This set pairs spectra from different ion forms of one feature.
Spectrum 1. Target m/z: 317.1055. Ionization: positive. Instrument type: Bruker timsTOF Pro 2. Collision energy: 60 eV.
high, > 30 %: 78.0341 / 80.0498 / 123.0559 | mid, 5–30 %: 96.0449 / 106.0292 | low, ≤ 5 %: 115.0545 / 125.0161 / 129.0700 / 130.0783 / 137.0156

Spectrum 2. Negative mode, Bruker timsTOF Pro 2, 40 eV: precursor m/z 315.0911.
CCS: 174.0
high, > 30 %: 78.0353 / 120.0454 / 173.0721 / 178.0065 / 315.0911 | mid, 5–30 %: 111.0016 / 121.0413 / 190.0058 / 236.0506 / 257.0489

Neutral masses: 316.0982 from 317.1055 as [M+H]+, 316.0984 from 315.0911 as [M-H]-.
FORMULA: C17H17ClN2O2
FRAGMENTS: from the [M+H]+ precursor, 123.0559 C6H7N2O+, 106.0292 C6H4NO+, 96.0449 C5H6NO+, 80.0498 C5H6N+, 78.0341 C5H4N+
SMILES: c1cc(C2(NC(=O)c3cccnc3)CCOCC2)ccc1Cl
NAME: N-[4-(4-chlorophenyl)oxan-4-yl]pyridine-3-carboxamide
